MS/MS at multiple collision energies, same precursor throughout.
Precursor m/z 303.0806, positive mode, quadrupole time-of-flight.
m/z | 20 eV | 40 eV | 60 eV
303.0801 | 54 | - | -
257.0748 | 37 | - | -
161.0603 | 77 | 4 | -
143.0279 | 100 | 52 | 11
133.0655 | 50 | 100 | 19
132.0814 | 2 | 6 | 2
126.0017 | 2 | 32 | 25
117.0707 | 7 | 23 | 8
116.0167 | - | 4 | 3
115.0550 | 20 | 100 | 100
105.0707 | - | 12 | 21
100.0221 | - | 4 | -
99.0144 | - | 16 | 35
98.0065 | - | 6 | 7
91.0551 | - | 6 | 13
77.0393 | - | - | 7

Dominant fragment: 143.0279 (C5H7N2OS+) at low energy, 115.0550 (C9H7+) at high energy.
{"adduct": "[M+H]+", "fragments": "257.0748 C14H13N2OS+; 161.0603 C10H9O2+; 143.0279 C5H7N2OS+; 133.0655 C9H9O+; 126.0017 C5H4NOS+; 117.0707 C9H9+; 115.0550 C9H7+; 105.0707 C8H9+", "formula": "C15H14N2O3S", "smiles": "O=C(Cc1cncs1)NC1CC(C(=O)O)c2ccccc21", "name": "3-[2-(1,3-thiazol-5-yl)acetamido]-2,3-dihydro-1H-indene-1-carboxylic acid"}
